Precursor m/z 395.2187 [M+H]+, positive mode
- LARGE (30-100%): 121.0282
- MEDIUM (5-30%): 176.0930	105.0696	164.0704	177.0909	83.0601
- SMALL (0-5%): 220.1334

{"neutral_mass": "394.2117", "formula": "C21H26N6O2", "fragments": "220.1334 C13H18NO2+, 177.0909 C11H13O2+, 176.0930 C8H10N5+, 164.0704 C9H10NO2+, 121.0282 C7H5O2+, 105.0696 C8H9+, 83.0601 C4H7N2+", "smiles": "CCCCOc1ccc(C(=O)NCCNc2cc(-n3ccnc3C)ncn2)cc1", "instrument": "Orbitrap ID-X", "collision_energy": "NCE 60"}
